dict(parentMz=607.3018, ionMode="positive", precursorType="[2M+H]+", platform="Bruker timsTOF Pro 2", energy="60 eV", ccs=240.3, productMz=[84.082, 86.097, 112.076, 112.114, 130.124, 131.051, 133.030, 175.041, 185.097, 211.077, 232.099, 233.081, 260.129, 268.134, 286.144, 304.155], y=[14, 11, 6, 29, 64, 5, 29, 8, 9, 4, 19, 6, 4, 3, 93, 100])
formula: C17H21NO4
fragments: 304.155 C17H22NO4+; 286.144 C17H20NO3+; 133.030 C8H5O2+; 130.124 C7H16NO+; 112.114 C7H14N+
smiles: CC1(C)CN(C(=O)CC2OC(=O)c3ccccc32)CCCO1
